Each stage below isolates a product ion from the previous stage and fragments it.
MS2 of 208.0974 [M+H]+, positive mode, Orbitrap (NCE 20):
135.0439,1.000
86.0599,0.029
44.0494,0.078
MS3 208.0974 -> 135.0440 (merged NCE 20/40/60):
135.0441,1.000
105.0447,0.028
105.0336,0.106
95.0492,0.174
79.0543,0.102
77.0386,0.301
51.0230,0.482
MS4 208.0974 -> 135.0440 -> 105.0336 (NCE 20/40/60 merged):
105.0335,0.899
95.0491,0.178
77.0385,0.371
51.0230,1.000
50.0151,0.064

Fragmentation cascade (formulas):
C11H14NO3+ -(C3H7NO)-> C8H7O2+ -(CH2O)-> C7H5O+
- Assigned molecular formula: C11H13NO3
- Structure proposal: CC(=O)N(C)Cc1ccc2c(c1)OCO2
